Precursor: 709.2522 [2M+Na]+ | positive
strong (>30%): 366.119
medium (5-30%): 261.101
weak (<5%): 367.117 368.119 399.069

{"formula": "C21H17N3O2", "precursor_ion": "C42H34N6NaO4+", "groups": "amide, benzene ring, pyridine", "smiles": "Cc1cc(CNC(=O)c2cc(-c3ccccc3)nc3ccccc23)no1", "instrument": "Bruker timsTOF Pro 2", "collision_energy": "60 eV", "ccs": "258.3"}
